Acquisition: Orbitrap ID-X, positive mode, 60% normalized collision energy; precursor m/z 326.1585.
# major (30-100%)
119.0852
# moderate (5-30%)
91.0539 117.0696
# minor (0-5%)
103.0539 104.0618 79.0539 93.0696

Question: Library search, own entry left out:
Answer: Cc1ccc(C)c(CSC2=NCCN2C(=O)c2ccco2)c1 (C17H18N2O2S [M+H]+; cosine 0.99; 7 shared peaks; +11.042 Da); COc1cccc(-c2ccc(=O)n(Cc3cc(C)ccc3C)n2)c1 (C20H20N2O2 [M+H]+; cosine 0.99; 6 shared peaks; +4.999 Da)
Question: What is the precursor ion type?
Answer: [M+H]+
Question: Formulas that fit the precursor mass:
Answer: C15H18F3N5 (-0.6 ppm), C10H24FN7S2 (-2.0 ppm), C10H21F2N7OS (+4.9 ppm); 14 CHNOPSFCl formulas within 5 ppm
Question: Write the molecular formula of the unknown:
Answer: C15H18F3N5
Question: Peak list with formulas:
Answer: 119.0852 C9H11+; 117.0696 C9H9+; 91.0539 C7H7+
Question: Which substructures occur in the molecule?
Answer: secondary amine; benzene ring; pyrrolidine; trifluoromethyl
Question: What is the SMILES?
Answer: Cc1cccc(C)c1Cn1nnc(C2(C(F)(F)F)CCCN2)n1
